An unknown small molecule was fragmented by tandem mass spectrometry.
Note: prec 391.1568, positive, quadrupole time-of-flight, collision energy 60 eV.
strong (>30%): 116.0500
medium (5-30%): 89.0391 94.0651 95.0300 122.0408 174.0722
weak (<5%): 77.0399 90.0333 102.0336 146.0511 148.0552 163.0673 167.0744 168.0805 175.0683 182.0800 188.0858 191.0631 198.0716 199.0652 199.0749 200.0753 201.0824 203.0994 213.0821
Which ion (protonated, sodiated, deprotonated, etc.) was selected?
[M+H]+
Which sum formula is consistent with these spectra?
C22H19FN4O2
Functional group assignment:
amide, nitrile, benzene ring, pyrazole, aryl fluoride
Structure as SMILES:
N#Cc1cccc(CNC(=O)C2CCOC2c2cnn(-c3ccccc3F)c2)c1
